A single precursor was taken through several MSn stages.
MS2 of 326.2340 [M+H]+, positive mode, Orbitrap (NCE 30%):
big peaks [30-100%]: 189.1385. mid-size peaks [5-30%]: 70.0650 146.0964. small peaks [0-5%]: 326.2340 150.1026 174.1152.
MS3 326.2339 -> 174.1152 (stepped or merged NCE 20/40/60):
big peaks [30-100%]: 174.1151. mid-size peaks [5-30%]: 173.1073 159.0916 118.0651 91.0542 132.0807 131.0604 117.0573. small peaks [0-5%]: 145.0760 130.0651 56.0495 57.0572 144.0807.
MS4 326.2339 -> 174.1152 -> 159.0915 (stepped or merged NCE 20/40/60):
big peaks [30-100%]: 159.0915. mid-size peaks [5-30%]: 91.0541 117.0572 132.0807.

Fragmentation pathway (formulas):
C19H28N5+ -(C8H14N3)-> C11H14N2+ -(CH3)-> C10H11N2+
- Neutral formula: C19H27N5
- What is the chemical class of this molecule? Organoheterocyclic compounds > Diazinanes > Piperazines
- Top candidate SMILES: Cc1ccccc1N1CCN(CCc2nnc3n2CCCC3)CC1
- State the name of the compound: Dapiprazole
